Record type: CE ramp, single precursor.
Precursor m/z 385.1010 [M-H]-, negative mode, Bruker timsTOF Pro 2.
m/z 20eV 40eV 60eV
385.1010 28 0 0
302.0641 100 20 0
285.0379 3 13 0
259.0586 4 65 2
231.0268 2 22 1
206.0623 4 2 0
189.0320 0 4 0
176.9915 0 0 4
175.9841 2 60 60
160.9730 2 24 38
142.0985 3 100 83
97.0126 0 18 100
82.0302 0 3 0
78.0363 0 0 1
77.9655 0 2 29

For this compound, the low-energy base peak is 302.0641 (C11H16N3O3S2-) and the high-energy base peak is 97.0126 (C5H5S-).
Question: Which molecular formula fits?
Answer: C15H22N4O4S2
Question: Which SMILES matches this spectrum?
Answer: O=C(NC(=O)CN1CCN(S(=O)(=O)c2ccc(C)s2)CC1)NC1CC1
